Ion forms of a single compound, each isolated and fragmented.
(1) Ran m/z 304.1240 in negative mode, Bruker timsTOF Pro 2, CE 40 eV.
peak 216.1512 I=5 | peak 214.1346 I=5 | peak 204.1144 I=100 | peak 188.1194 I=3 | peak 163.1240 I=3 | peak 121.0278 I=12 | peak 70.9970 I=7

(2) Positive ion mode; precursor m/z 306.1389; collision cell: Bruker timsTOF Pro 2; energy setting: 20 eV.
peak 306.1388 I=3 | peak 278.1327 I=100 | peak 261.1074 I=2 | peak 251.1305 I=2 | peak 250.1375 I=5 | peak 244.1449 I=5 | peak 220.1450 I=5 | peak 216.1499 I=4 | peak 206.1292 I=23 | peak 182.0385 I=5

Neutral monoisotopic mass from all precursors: 305.1313 from 304.1240 as [M-H]-; 305.1316 from 306.1389 as [M+H]+.
Formula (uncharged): C14H19N5OS. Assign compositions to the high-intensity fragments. from the [M-H]- precursor, 204.1144 C11H14N3O-; 188.1194 C11H14N3-; 121.0278 C5H3N3O-. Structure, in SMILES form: Cc1nnsc1C(=O)Nc1cc(CC2CCCCC2)n[nH]1.
